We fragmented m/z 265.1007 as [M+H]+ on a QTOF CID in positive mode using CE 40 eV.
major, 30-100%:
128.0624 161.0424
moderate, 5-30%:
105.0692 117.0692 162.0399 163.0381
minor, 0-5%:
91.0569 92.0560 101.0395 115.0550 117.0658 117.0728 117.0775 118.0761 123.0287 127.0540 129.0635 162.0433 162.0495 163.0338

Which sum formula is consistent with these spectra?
C13H16N2O2S
Present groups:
alcohol, urea, benzene ring, thiophene
Canonical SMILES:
CC(NC(=O)NCCO)c1csc2ccccc12
